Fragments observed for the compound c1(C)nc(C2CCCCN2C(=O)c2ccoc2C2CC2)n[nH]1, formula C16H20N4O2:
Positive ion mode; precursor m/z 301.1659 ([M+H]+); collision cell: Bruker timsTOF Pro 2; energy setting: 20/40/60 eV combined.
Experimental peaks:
strong (>30%): 77.0382 79.0538 107.0493 135.0444 301.1665
medium (5-30%): 193.1089
weak (<5%): 150.1028 165.1138
